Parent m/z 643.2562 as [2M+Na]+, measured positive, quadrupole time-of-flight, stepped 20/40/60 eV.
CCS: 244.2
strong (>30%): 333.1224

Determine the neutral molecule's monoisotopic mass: 310.1329. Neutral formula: C15H19FN2O4.
